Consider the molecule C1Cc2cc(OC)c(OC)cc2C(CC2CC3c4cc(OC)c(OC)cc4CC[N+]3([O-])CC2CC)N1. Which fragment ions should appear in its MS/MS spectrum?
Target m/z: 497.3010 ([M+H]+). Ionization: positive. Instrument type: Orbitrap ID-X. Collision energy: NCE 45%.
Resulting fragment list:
- +++ (over 30%): 272.1648
- ++ (5 to 30%): 181.0859 192.1019 243.1256 244.1334 246.1491 274.1804 300.1966
